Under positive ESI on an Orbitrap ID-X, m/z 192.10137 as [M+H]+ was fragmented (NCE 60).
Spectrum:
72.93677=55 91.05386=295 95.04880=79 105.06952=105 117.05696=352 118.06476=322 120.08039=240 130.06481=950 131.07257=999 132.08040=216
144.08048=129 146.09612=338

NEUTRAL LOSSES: CH2O2 (formic acid (or H2O + CO)) to 146.09612, C3H6O2 (C3H6O2 (methyl acetate or propionic acid)) to 118.06476
FORMULA: C11H13NO2
SMILES: C1c2ccccc2N(C)CC1C(=O)O
